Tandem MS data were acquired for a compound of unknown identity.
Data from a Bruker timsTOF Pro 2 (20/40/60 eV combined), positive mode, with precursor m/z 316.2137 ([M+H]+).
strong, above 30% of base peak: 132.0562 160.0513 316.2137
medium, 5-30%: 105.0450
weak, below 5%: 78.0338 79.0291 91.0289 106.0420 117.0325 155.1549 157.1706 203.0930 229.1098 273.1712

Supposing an [M+H]+ ion, M works out to 316.2137 - 1.0073 = 315.2064 Da.
Got 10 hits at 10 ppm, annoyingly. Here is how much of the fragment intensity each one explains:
C9H27ClFN9 +0.7 ppm, 67%
C17H25N5O +1.6 ppm, 100%
C14H26FN5O2 -2.0 ppm, 9%
C15H30N3O2P -3.6 ppm, 9%
C14H29N5OS -9.1 ppm, 8%
Preferred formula C17H25N5O -- +1.6 ppm, RDBE 8, strongest fragment support.
The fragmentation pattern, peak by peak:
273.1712 C15H21N4O+, loss of C2H5N
160.0513 C8H6N3O+, loss of C9H20N2
132.0562 C7H6N3+, loss of C10H20N2O
105.0450 C6H5N2+, loss of C11H21N3O
78.0338 C5H4N+, loss of C12H22N4O
These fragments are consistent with 1-{3-methyl-2H-pyrazolo[3,4-b]pyridine-5-carbonyl}-4-(3-methylbutyl)piperazine, C17H25N5O (Cc1[nH]nc2ncc(C(=O)N3CCN(CCC(C)C)CC3)cc12).
